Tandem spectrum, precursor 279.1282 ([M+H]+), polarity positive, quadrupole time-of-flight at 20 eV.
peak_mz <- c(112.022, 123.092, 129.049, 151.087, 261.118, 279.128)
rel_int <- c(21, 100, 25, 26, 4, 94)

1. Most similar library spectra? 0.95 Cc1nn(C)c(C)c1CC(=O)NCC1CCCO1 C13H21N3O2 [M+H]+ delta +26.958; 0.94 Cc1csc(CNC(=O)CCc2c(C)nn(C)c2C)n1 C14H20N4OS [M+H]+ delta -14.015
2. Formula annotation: C13H18N4OS
3. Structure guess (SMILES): Cc1csc(CNC(=O)Cc2c(C)nn(C)c2C)n1
